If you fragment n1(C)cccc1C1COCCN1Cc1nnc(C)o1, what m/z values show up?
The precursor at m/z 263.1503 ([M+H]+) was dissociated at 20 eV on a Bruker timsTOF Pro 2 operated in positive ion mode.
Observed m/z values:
strong (>30%): 124.0763 [C7H10NO+] 140.0824 [C6H10N3O+] 168.0768 [C7H10N3O2+]
medium (5-30%): 94.0660 [C6H8N+] 166.1084 [C9H14N2O+] 179.1183 [C10H15N2O+]
weak (<5%): 96.0813 [C6H10N+] 99.0561 [C4H7N2O+] 108.0822 [C7H10N+] 122.0964 [C8H12N+] 150.0917 [C9H12NO+] 204.1128 [C11H14N3O+]
Ion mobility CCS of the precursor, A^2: 155.5
